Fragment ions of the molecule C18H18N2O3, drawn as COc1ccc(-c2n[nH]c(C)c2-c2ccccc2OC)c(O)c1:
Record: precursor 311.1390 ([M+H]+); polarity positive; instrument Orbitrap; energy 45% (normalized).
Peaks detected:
"mass","Relative"
"121.065","11"
"147.068","9"
"162.055","15"
"220.100","6"
"236.094","6"
"251.118","8"
"264.090","7"
"279.113","23"
"281.092","6"
"295.108","46"
"296.116","52"
"311.139","100"
